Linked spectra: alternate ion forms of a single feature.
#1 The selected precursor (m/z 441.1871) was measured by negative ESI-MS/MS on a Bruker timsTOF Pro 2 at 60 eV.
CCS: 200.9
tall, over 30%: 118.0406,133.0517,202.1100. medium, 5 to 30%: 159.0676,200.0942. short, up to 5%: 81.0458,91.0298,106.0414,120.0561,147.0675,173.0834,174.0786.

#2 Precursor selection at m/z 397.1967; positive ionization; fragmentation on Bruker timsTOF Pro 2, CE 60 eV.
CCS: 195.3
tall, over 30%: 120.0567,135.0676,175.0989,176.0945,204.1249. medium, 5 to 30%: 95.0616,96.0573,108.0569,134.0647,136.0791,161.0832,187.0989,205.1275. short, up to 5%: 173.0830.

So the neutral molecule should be 396.1889 from 441.1871 as [M+HCOO]-, 396.1894 from 397.1967 as [M+H]+.
1. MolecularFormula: C18H23F3N6O
2. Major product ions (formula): from the [M+HCOO]- precursor, 202.1100 C10H12N5-; 200.0942 C10H10N5-; 159.0676 C8H7N4-; 133.0517 C6H5N4-; 118.0406 C6H4N3-
3. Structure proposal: O=C(NC(C1CCCC1)C(F)(F)F)N1CCC(Nc2ccc3nccn3n2)C1
4. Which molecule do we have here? N-(1-cyclopentyl-2,2,2-trifluoroethyl)-3-({imidazo[1,2-b]pyridazin-6-yl}amino)pyrrolidine-1-carboxamide
